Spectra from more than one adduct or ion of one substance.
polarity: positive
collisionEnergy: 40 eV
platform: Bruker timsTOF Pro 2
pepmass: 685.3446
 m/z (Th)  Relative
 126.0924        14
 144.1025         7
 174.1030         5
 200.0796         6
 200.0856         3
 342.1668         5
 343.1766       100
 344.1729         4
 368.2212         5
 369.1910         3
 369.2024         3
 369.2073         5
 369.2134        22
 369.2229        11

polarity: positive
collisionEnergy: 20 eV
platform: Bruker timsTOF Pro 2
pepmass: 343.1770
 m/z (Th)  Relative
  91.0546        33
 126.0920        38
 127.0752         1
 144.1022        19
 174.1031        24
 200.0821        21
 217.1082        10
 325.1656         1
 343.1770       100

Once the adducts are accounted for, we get 342.1687 from 685.3446 as [2M+H]+; 342.1697 from 343.1770 as [M+H]+.
Formula: C18H22N4O3
Fragments: from the [2M+H]+ precursor, 343.1766 C18H23N4O3+; 174.1030 C10H12N3+; 144.1025 C7H14NO2+; 126.0924 C7H12NO+
Smiles: O=C(Nc1cnn(Cc2ccccc2)c1)NC1CCC(C(=O)O)CC1
Name: 4-{[(1-benzyl-1H-pyrazol-4-yl)carbamoyl]amino}cyclohexane-1-carboxylic acid
